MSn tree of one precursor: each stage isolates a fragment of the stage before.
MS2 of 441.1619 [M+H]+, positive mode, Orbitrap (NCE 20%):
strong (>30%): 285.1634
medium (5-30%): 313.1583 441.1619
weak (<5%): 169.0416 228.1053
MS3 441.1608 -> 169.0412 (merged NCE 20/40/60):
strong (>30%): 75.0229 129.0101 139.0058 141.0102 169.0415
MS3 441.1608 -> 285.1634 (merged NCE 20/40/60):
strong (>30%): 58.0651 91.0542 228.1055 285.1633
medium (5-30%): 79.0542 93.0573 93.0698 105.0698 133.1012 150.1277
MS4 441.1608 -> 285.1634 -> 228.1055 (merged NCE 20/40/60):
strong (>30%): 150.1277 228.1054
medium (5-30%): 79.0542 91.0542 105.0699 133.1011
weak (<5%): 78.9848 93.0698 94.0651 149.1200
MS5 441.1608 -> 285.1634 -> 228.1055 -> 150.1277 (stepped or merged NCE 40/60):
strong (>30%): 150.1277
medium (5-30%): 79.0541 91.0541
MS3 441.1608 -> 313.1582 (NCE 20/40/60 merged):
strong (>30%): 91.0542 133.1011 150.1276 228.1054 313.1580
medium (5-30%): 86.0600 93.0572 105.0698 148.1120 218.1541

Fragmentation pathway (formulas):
C21H30ClN2O4S+ -(C12H20N2O3S)-> C9H10ClO+
C21H30ClN2O4S+ -(C7H5ClO2)-> C14H25N2O2S+ -(C3H7N)-> C11H18NO2S+ -(CH2O2S)-> C10H16N+
C21H30ClN2O4S+ -(C6H5ClO)-> C15H25N2O3S+
- Identify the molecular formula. C21H29ClN2O4S
- Can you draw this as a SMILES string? CC(C)(Oc1ccc(Cl)cc1)C(=O)NC1C2CC3CC1CC(NS(C)(=O)=O)(C3)C2
